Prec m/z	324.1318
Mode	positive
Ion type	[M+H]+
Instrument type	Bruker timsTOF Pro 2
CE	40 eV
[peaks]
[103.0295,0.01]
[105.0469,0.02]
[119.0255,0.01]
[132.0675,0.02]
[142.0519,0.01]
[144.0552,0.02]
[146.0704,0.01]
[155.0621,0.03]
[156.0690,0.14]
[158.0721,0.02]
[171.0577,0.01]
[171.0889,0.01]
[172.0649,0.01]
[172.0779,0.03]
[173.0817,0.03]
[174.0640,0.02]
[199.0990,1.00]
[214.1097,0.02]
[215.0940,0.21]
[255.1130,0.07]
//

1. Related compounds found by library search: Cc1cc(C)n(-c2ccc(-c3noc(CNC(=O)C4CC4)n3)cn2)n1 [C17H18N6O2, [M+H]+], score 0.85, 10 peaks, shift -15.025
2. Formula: C14H13N9O
3. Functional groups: pyridine; pyrazole
4. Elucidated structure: Cc1cc(C)n(-c2ccc(-c3noc(Cn4cnnn4)n3)cn2)n1
